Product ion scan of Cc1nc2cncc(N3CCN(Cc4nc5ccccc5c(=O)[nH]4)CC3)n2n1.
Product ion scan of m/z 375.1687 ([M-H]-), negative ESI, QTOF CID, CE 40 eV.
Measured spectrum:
m/z           rel. int. (%) ion
=========================================
120.0445      4
121.0525      28            C5H5N4-
145.0408      7             C8H5N2O-
147.0676      4             C7H7N4-
148.0630      100           C6H6N5-
158.0489      29            C7H4N5-
159.0567      24            C9H7N2O-
182.0721      3             C11H8N3-
184.0521      7             C10H6N3O-
186.0695      3
198.0672      4             C11H8N3O-
200.0830      49            C11H10N3O-
214.0988      30            C12H12N3O-
226.0986      3             C13H12N3O-
375.1673      6             C19H19N8O-
CCS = 198.8
